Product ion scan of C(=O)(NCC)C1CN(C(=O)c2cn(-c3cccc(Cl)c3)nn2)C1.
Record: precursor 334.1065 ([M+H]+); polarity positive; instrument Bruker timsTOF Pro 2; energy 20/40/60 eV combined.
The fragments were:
> mz:334.1070 int:3
> mz:277.0747 int:17
> mz:207.0330 int:4
> mz:204.0220 int:4
> mz:180.0217 int:5
> mz:179.0376 int:17
> mz:178.0062 int:100
> mz:155.0820 int:8
> mz:150.0115 int:30
> mz:138.0114 int:4
> mz:129.1031 int:13
> mz:123.0005 int:14
> mz:117.0581 int:5
> mz:111.0006 int:8
> mz:100.0768 int:14
> mz:82.0664 int:3
